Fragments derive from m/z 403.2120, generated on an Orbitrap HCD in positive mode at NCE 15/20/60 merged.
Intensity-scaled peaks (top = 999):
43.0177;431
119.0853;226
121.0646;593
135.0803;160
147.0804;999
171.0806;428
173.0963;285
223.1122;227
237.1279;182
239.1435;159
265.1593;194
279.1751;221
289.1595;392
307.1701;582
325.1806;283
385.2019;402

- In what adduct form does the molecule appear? [M+H]+
- What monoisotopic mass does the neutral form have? 402.2042
- Neutral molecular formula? C23H30O6
